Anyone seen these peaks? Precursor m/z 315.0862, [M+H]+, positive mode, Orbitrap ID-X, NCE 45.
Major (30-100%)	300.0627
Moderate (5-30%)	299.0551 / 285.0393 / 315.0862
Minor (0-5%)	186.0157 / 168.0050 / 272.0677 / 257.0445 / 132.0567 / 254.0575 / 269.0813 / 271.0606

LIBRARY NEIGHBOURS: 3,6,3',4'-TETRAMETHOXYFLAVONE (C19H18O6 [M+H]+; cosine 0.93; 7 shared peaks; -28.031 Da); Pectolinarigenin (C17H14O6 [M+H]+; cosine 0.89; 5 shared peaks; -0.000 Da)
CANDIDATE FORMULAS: C17H14O6 (-0.4 ppm), C13H10F4N4O (-0.5 ppm), C15H14ClF3N2 (-2.7 ppm), C12H17F3O4S (-3.3 ppm), C18H15FO2S (+4.0 ppm); 36 CHNOPSFCl formulas within 5 ppm
FORMULA: C17H14O6
CLASS: Isoflavonoids
NP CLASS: Shikimates and Phenylpropanoids / Isoflavonoids / Isoflavones
SMILES: c1cc(OC)ccc1-c1coc2cc(O)c(OC)c(O)c2c1=O
NAME: Irisolidone
